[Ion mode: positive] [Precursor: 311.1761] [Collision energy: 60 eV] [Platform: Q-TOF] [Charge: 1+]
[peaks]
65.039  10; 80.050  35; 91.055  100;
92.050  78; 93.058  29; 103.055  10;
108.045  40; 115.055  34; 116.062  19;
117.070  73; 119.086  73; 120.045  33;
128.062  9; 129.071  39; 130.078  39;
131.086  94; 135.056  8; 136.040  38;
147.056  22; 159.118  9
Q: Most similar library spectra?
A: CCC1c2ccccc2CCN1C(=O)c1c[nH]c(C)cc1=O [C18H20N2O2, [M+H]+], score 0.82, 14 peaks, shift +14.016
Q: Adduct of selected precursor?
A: [M+H]+
Q: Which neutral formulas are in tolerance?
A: C11H24ClFN6O (+1.3 ppm), C19H22N2O2 (+2.2 ppm), C12H19FN8O (+7.2 ppm); 25 CHNOPSFCl formulas within 10 ppm
Q: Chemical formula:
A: C19H22N2O2
Q: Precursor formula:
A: C19H23N2O2+
Q: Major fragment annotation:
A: 131.086 C10H11+; 130.078 C10H10+; 129.071 C10H9+; 119.086 C9H11+; 117.070 C9H9+; 108.045 C6H6NO+; 92.050 C6H6N+; 91.055 C7H7+
Q: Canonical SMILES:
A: c1(C2CCN(Cc3ncccc3C(=O)O)C2)ccc(CC)cc1
